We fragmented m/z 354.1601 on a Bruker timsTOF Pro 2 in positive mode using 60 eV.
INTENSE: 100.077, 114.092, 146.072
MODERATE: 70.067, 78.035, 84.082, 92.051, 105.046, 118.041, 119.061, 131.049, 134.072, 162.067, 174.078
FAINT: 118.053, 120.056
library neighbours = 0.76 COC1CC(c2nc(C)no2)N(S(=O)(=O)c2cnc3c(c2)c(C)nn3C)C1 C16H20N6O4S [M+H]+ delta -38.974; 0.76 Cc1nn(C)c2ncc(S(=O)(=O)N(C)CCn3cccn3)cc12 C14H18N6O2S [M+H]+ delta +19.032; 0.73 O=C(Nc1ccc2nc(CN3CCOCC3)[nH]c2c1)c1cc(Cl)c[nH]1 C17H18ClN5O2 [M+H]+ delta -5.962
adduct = [M+H]+
neutral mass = 353.1522
candidate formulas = C15H23N5O3S (+1.9 ppm), C12H21F6N3O2 (-2.8 ppm), C14H25ClF5NO (-4.7 ppm), C12H24F5N3OS (-9.1 ppm); 54 CHNOPSFCl formulas within 10 ppm
formula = C15H23N5O3S
diagnostic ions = 100.077 = methylene-morpholinium
smiles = Cc1nn(C)c2ncc(S(=O)(=O)N(C)CCN3CCOCC3)cc12
name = N,1,3-trimethyl-N-[2-(morpholin-4-yl)ethyl]-1H-pyrazolo[3,4-b]pyridine-5-sulfonamide
